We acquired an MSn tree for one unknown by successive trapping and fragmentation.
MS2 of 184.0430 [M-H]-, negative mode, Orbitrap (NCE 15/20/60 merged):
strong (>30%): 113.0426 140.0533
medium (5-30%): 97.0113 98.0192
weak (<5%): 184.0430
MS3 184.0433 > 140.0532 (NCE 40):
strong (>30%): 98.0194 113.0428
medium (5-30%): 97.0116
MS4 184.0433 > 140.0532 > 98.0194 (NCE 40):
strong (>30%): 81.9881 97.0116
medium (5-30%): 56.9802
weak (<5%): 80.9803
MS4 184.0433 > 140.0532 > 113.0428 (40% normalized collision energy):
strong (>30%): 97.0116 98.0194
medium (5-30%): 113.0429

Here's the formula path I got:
C8H10NO2S- -(CO2)-> C7H10NS- -(C2H4N)-> C5H6S-
C8H10NO2S- -(CO2)-> C7H10NS- -(CHN)-> C6H9S-
Formula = C8H11NO2S
Smiles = CC(C)(C)c1ncsc1C(=O)O
